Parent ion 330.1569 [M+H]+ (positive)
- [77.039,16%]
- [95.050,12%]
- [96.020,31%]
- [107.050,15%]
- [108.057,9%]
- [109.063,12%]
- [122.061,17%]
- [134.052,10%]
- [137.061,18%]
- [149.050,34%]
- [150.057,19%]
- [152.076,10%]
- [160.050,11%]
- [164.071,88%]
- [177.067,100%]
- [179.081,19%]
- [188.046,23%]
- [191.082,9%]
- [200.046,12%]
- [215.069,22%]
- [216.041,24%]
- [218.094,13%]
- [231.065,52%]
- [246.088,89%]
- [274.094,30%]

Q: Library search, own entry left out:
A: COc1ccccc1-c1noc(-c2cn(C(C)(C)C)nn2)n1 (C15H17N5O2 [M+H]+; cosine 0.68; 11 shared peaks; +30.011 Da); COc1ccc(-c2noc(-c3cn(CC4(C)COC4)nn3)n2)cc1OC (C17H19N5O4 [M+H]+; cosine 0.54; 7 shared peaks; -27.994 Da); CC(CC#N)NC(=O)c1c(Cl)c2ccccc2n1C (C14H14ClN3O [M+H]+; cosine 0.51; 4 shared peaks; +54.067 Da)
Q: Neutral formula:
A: C16H19N5O3
Q: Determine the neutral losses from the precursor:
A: C4H8 (butene) to 274.094
Q: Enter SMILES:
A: COc1ccc(-c2noc(-c3cn(C(C)(C)C)nn3)n2)c(OC)c1
Q: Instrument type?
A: Bruker timsTOF Pro 2
Q: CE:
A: stepped 20/40/60 eV
Q: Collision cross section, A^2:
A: 187.6
